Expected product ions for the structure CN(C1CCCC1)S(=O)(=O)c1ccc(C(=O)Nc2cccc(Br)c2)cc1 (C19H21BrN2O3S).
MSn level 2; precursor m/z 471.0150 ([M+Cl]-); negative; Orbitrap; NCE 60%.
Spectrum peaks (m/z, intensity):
(63.962, 3)[O2S-] (78.918, 54)[Br-] (135.008, 3) (139.993, 10) (141.001, 4)[C6H5O2S-]
(162.059, 5)[C6H12NO2S-] (170.028, 6)[C7H8NO2S-] (195.940, 2)[C7H3BrNO-] (197.956, 13)[C7H5BrNO-] (272.980, 100)
(435.041, 5)
